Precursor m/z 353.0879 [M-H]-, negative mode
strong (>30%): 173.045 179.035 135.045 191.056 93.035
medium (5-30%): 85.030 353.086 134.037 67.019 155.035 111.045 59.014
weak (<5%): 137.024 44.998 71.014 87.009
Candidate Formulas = C16H18O9 (+0.3 ppm), C12H20ClF5N2S (-1.2 ppm), C16H17F2N2O3P (+2.0 ppm); 56 CHNOPSFCl formulas within 5 ppm
Formula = C16H18O9
Precursor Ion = C16H17O9-
Fragments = 191.056 C7H11O6-, 179.035 C9H7O4-, 173.045 C7H9O5-, 135.045 C8H7O2-, 93.035 C6H5O-
Np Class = Shikimates and Phenylpropanoids > Phenylpropanoids (C6-C3)
Smiles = O=C(C=Cc1ccc(O)c(O)c1)OC1C(O)CC(O)(C(=O)O)CC1O
Reported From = Prunus domestica, Morus alba, Cynara cardunculus, Coffea canephora and 22 more
Instrument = Orbitrap ID-X
Collision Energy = stepped or merged NCE 20/30/60
